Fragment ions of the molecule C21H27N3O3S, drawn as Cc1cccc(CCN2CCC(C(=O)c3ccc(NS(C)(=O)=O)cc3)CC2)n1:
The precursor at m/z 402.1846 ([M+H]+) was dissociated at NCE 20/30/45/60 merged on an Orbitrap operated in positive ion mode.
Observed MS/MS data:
96.081 5
97.089 9
112.076 5
148.076 4
172.076 16
173.084 7
184.043 6
198.022 4
216.126 100
252.070 16
266.085 3
295.112 98
402.185 35
